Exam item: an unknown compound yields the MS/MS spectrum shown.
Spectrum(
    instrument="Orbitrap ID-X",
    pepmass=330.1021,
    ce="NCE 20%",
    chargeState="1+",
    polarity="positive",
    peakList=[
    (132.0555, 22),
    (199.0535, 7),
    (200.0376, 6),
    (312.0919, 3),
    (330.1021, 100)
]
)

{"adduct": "[M+H]+", "formula": "C15H15N5O2S", "smiles": "O=C(NCc1nc2ncccc2[nH]1)c1csc(C2CCCO2)n1"}
